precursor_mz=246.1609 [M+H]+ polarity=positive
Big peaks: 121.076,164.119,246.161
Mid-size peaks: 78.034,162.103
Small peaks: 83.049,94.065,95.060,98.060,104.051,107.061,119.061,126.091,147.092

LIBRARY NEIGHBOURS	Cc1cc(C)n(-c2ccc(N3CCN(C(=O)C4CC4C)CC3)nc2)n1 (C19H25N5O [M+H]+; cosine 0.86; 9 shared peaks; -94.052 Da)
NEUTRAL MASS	245.1528
FORMULA	C14H19N3O
FRAGMENTS	164.119 C9H14N3+, 162.103 C9H12N3+, 147.092 C9H11N2+, 121.076 C7H9N2+, 83.049 C5H7O+, 78.034 C5H4N+
SMILES	O=C(C1CCC1)N1CCN(c2ccccn2)CC1
INSTRUMENT	Bruker timsTOF Pro 2
COLLISION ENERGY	20/40/60 eV combined
CCS	156.3
